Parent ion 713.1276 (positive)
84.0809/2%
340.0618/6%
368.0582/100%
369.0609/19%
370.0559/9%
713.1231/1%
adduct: [2M+Na]+
neutral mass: 345.0682
formula: C14H16FNO6S
smiles: COC(=O)c1c(F)cccc1S(=O)(=O)N1CCCC1(C)C(=O)O
instrument: Bruker timsTOF Pro 2
collision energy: 20/40/60 eV combined
ccs: 241.9
